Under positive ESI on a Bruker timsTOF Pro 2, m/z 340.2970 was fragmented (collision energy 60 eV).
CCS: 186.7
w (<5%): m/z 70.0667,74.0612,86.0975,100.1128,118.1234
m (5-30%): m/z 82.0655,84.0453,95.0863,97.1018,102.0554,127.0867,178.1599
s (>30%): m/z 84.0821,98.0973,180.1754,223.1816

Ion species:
[M+H]+
Elemental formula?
C19H37N3O2
In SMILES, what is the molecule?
CC(O)CN(C(=O)NC1CCN(CC2CCCCC2)CC1)C(C)C
